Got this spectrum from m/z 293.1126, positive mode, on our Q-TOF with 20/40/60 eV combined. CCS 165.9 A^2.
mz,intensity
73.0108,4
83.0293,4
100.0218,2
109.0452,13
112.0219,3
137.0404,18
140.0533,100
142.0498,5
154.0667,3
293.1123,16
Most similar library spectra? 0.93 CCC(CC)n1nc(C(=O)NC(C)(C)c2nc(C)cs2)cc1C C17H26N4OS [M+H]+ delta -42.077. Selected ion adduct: [M+H]+. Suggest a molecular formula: C15H17FN2OS. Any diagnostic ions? 109.0452 = fluorobenzyl. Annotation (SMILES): C(C)(CNC(=O)c1cc(C)ccc1F)c1nc(C)cs1.
